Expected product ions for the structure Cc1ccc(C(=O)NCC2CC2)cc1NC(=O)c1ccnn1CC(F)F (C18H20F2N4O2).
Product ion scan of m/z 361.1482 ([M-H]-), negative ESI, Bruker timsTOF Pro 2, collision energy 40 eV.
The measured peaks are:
321.1375/0.02; 253.0961/0.02
229.0980/0.08; 227.1203/0.03
225.1031/0.06; 224.0834/0.03
213.1029/0.04; 134.0362/1.00
132.0455/0.12; 128.0487/0.02
84.0260/0.14
Ion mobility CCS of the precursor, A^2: 188.6
